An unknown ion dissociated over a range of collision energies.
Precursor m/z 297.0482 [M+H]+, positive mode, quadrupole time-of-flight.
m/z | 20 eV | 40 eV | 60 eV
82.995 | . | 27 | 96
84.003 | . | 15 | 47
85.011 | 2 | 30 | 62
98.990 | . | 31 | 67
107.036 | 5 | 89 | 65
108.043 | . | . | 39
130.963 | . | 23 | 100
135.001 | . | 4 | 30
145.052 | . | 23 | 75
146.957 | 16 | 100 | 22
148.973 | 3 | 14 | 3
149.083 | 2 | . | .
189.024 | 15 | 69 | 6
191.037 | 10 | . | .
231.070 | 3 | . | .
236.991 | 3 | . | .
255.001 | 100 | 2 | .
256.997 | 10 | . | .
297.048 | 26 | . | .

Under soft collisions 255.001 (C8H7N4O2S2+) leads; under hard collisions 130.963 (C4H3OS2+) leads.
Formula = C11H12N4O2S2
Smiles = CC(C)n1cc(C#N)c(NS(=O)(=O)c2cccs2)n1
